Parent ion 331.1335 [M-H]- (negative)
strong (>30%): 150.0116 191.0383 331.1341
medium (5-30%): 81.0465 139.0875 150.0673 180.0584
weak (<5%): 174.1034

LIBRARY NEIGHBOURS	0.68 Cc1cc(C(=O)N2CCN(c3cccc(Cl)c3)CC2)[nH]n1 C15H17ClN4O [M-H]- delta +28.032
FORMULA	C17H21ClN4O
PRECURSOR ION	C17H20ClN4O-
FRAGMENTS	191.0383 C10H8ClN2-; 180.0584 C10H11ClN-; 150.0673 C7H8N3O-; 150.0116 C8H5ClN-; 139.0875 C7H11N2O-; 81.0465 C4H5N2-
RDBE	9
SMILES	Cc1cc(C(=O)N2CCN(c3ccc(Cl)cc3)CC2(C)C)[nH]n1
INSTRUMENT	Bruker timsTOF Pro 2
COLLISION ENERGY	20/40/60 eV combined
CCS	187.3
